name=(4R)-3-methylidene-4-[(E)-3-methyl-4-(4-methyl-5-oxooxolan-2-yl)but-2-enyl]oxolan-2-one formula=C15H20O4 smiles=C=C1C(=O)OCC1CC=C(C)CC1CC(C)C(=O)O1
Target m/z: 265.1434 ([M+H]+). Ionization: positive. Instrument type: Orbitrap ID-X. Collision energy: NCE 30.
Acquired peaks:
93.070:50 C7H9+
105.070:48 C8H9+
119.085:58 C9H11+
121.101:69 C9H13+
131.086:59 C10H11+
133.101:36 C10H13+
145.101:81 C11H13+
147.117:83 C11H15+
173.133:100 C13H17+
183.117:40 C14H15+
201.128:92 C14H17O+
219.138:40 C14H19O2+
